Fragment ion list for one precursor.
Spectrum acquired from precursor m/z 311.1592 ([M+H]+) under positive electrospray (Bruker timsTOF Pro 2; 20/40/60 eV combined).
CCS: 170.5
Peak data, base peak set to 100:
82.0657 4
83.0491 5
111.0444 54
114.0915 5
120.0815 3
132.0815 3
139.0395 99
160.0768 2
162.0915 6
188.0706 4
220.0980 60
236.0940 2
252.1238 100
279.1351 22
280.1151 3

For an [M+H]+ ion, the uncharged species has mass 311.1592 - 1.0073 = 310.1519 Da.
Against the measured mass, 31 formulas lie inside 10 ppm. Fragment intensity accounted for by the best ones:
C9H23N6O4P +0.3 ppm, 70%
C13H24F2N2O2S -2.4 ppm, 94%
C15H22N2O5 -3.1 ppm, 98%
C11H18N8O3 +5.6 ppm, 94%
Anyone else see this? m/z 279.1351 fits C14H19N2O4+ from C15H22N2O5 but nothing from C11H18N8O3.
Result: C15H22N2O5 explains the most MS/MS signal at -3.1 ppm, RDBE 6.
Observed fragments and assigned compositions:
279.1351 C14H19N2O4+, loss of methanol (CH4O)
252.1238 C13H18NO4+, loss of C2H5NO
220.0980 C12H14NO3+, loss of C3H9NO2
139.0395 C7H7O3+, loss of C8H16N2O2
111.0444 C6H7O2+, loss of C9H16N2O3
Substructure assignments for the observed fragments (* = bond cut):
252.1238 *C1(COC)CCCN1C(=O)c1ccc(COC)o1
139.0395 *C(=O)c1ccc(COC)o1
111.0444 *c1ccc(COC)o1
Annotation: CNC(=O)C1(COC)CCCN1C(=O)c1ccc(COC)o1, C15H22N2O5
